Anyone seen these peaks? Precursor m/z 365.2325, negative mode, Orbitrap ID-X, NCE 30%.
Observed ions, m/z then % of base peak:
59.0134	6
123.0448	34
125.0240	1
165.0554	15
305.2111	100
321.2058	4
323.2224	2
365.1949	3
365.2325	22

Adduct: [M-H]-
Neutral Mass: 366.2406
Candidate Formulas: C22H35FOS (+1.4 ppm), C19H36F2O2S (-1.7 ppm), C21H34O5 (-2.3 ppm), C22H38S2 (-4.7 ppm); 13 CHNOPSFCl formulas within 5 ppm
Formula: C21H34O5
Fragments: 321.2058 C19H29O4-; 305.2111 C19H29O3-; 165.0554 C9H9O3-; 123.0448 C7H7O2-; 59.0134 C2H3O2-
Neutral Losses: C2H4O2 (acetic acid) to 305.2111
Class: Lipids and lipid-like molecules > Fatty Acyls > Fatty alcohols
Name: [(2R,12S)-1-(3,5-dihydroxyphenyl)-12-hydroxytridecan-2-yl] acetate
Smiles: CC(=O)OC(CCCCCCCCCC(C)O)Cc1cc(O)cc(O)c1
